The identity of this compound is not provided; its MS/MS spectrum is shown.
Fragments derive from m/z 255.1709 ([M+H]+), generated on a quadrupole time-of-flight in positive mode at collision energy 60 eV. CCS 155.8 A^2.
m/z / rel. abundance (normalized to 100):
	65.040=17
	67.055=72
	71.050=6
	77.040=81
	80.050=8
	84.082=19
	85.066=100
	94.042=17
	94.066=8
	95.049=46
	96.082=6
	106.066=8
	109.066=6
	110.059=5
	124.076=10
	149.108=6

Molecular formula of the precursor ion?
C13H23N2O3+
Neutral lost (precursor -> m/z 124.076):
C6H13NO2
Predicted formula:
C13H22N2O3
Connectivity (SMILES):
COCCC1(C(=O)N2CCCNC(=O)C2C)CC1
